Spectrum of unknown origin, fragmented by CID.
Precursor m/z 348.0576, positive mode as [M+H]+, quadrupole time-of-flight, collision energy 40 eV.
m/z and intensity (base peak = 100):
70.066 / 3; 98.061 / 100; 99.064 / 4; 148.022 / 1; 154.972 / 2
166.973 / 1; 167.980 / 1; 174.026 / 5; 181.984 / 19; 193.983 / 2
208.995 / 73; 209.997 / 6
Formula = C16H14ClN3O2S
Smiles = O=C1CCCC(Cc2nc(-c3sc4ccccc4c3Cl)no2)N1
